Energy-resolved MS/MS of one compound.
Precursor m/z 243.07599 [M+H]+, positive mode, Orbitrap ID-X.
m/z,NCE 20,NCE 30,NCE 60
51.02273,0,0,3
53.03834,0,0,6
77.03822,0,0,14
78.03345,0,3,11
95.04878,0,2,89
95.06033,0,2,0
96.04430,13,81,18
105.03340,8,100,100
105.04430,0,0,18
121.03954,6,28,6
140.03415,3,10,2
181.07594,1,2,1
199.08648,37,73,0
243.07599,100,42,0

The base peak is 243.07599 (C13H11N2O3+) when the collision energy is low and 105.03340 (C7H5O+) when it is high.
- Formula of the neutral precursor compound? C13H10N2O3
- Propose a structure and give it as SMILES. O=C(Nc1cnccc1C(=O)O)c1ccccc1
